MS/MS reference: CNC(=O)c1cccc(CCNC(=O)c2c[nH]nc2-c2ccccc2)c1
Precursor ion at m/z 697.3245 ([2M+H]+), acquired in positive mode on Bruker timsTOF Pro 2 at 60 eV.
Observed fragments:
331.1576   4 "C20H19N4O+"; 318.1248   80 "C19H16N3O2+"; 300.1117   2 "C19H14N3O+"; 205.0986   12 "C11H13N2O2+"; 199.0500   3; 174.0574   2; 171.0559   100 "C10H7N2O+"; 162.0907   10 "C10H12NO+"
148.0768   7 "C9H10NO+"; 145.0769   49 "C9H9N2+"; 131.0494   6 "C9H7O+"
CCS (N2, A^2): 253.3
